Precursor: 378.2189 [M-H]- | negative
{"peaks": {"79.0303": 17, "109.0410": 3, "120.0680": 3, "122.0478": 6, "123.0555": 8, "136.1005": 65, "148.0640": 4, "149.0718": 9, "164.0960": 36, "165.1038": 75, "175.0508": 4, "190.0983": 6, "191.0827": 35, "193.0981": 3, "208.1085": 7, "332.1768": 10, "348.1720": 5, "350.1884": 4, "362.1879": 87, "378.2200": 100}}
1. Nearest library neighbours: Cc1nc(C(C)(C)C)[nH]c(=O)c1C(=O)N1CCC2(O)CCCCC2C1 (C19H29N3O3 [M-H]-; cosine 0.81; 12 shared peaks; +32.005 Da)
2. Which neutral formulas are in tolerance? C23H29N3O2 (+0.5 ppm), C10H28F3N9O3 (-1.4 ppm), C21H34NO3P (-3.8 ppm); 34 CHNOPSFCl formulas within 10 ppm
3. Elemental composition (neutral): C23H29N3O2
4. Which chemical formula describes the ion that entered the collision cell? C23H28N3O2-
5. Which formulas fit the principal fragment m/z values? 362.1879 C22H24N3O2-, 191.0827 C10H11N2O2-, 165.1038 C9H13N2O-, 164.0960 C9H12N2O-, 136.1005 C8H12N2-
6. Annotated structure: Cc1nc(C(C)(C)C)[nH]c(=O)c1C(=O)N1C2CCC1CC(c1ccccc1)C2
7. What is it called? 2-tert-butyl-6-methyl-5-[(1R,3R,5S)-3-phenyl-8-azabicyclo[3.2.1]octane-8-carbonyl]-3,4-dihydropyrimidin-4-one
8. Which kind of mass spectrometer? Bruker timsTOF Pro 2
9. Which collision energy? 60 eV
10. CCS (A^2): 202.0
